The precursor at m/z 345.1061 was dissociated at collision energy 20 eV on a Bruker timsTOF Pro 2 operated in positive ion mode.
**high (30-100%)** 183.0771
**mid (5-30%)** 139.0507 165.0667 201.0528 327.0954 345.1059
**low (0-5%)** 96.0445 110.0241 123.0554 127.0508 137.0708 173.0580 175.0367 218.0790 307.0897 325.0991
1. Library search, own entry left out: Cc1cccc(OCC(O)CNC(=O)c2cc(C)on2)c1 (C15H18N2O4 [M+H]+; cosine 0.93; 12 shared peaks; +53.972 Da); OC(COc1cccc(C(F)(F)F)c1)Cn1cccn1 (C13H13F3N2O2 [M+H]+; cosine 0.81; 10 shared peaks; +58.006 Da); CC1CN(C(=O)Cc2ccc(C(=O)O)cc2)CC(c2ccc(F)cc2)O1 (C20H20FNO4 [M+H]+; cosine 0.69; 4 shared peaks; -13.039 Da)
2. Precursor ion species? [M+H]+
3. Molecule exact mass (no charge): 344.0984
4. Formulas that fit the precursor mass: C15H15F3N2O4 (+1.3 ppm), C12H19ClF6O2 (+3.0 ppm), C12H23Cl2FN4S (-4.7 ppm); 93 CHNOPSFCl formulas within 10 ppm
5. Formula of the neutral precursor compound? C15H15F3N2O4
6. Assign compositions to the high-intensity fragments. 327.0954 C15H14F3N2O3+, 201.0528 C10H8F3O+, 173.0580 C9H8F3+, 139.0507 C6H7N2O2+, 110.0241 C5H4NO2+
7. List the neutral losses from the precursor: H2O (water) to 327.0954
8. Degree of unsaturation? 8
9. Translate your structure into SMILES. C(O)(CNC(=O)c1cc(C)on1)COc1ccc(C(F)(F)F)cc1
